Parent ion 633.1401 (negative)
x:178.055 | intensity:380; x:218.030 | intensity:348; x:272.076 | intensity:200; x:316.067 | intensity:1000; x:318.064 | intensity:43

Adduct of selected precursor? [2M-H]-. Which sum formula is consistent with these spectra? C13H16FNO5S. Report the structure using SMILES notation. C(CNS(=O)(=O)c1cc(F)cc(C(=O)O)c1)OC1CCC1. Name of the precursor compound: 3-[(2-cyclobutoxyethyl)sulfamoyl]-5-fluorobenzoic acid. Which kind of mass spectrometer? Bruker timsTOF Pro 2. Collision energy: 20/40/60 eV combined. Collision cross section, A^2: 246.7.
